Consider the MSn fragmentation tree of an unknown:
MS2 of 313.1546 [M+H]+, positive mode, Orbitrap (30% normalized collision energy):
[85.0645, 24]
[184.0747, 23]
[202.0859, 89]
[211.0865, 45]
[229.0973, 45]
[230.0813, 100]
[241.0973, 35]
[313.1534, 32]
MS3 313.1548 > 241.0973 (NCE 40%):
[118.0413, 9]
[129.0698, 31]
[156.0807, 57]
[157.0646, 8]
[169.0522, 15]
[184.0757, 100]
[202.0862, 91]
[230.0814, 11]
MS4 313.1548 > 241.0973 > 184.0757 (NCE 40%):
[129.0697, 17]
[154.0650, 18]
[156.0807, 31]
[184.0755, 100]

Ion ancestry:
C18H21N2O3+ -(C4H8O)-> C14H13N2O2+ -(C2H3NO)-> C12H10NO+
- Formula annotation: C18H20N2O3
- Output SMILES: COc1ccccc1-c1ccc(C(=O)NC2CCOCC2)nc1
